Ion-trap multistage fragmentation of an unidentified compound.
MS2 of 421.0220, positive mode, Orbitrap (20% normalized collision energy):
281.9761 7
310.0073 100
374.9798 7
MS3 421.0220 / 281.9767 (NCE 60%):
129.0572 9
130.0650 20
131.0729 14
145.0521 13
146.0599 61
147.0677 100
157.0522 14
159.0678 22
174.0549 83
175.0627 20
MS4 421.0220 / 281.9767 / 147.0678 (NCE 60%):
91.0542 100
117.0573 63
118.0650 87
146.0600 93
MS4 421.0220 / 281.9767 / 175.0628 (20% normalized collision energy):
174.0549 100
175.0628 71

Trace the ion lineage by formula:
C18H18BrN2O3S+, minus C7H9NS gives C11H9BrNO3+
{"adduct": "[M+H]+", "formula": "C18H17BrN2O3S", "smiles": "CCOC(=O)c1c(CSc2ccccn2)n(C)c2cc(Br)c(O)cc12"}
